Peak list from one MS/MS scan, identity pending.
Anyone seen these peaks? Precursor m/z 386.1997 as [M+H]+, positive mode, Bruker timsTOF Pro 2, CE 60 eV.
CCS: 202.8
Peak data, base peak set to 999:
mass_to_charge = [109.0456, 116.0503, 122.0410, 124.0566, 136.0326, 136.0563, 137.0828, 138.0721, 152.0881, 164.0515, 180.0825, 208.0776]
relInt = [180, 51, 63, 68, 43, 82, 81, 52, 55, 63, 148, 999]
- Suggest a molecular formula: C20H24FN5O2
- Translate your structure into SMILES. O=C(NCc1nnc(C2CC2)n1C1CC1)c1ccc(N2CCOCC2)c(F)c1
